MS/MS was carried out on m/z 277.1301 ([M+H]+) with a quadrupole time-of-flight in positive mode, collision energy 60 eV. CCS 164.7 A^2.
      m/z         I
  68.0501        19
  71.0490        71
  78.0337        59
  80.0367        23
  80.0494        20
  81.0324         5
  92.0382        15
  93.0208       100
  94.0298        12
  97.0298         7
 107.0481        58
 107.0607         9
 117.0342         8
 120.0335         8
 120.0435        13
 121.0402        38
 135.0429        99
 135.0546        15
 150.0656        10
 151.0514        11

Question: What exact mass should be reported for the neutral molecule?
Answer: 276.1222
Question: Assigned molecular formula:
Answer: C13H16N4O3
Question: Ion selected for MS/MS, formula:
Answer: C13H17N4O3+
Question: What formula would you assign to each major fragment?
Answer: 121.0402 C6H5N2O+, 80.0494 C5H6N+, 80.0367 C4H4N2+, 78.0337 C5H4N+, 71.0490 C4H7O+
Question: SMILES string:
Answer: c1(-c2noc(C3OCCC3CN)n2)ccncc1OC
